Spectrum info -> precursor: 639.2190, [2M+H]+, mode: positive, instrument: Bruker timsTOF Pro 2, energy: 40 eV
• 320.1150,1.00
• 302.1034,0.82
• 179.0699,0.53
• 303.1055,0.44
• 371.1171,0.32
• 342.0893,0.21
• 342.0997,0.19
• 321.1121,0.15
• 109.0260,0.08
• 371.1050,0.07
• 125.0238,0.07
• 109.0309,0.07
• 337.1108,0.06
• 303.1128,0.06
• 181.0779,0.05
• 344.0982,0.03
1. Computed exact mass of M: 319.1056
2. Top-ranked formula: C16H17NO6
3. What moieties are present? carboxylic acid; amide; methoxy; benzene ring; furan
4. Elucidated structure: C(=O)(O)c1ccc(CNC(=O)c2cc(OC)c(C)c(OC)c2)o1
5. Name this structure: 5-{[(3,5-dimethoxy-4-methylphenyl)formamido]methyl}furan-2-carboxylic acid
